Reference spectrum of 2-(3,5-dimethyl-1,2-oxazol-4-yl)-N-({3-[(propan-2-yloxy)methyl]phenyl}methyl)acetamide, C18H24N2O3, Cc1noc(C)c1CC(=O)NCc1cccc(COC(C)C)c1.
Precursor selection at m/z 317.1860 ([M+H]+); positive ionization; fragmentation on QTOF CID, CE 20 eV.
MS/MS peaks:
strong (>30%): 163.0878 257.1290 [C15H17N2O2+] 317.1885 [C18H25N2O3+]
medium (5-30%): 79.0533 [C6H7+] 81.0703 [C6H9+] 97.0655 153.0558 269.0925 297.1253
weak (<5%): 135.0564 [C7H7N2O+] 161.0337
